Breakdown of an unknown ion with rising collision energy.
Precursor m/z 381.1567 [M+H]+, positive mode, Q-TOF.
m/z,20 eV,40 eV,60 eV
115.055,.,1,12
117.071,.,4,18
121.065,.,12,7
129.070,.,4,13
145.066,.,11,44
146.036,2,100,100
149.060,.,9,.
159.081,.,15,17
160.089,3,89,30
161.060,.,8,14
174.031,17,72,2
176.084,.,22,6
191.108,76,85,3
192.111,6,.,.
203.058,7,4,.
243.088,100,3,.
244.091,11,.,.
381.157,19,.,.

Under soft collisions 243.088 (C12H11N4O2+) leads; under hard collisions 146.036 (C7H4N3O+) leads.
1. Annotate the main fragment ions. 243.088 C12H11N4O2+; 191.108 C12H15O2+; 174.031 C8H4N3O2+; 161.060 C10H9O2+; 159.081 C11H11O+; 146.036 C7H4N3O+; 145.066 C10H9O+; 129.070 C10H9+
2. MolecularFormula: C20H20N4O4
3. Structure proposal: COc1ccc(C2CCCN2C(=O)c2cc3c(=O)[nH]cnc3cn2)cc1OC
4. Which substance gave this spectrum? 6-[2-(3,4-dimethoxyphenyl)pyrrolidine-1-carbonyl]-3H,4H-pyrido[3,4-d]pyrimidin-4-one
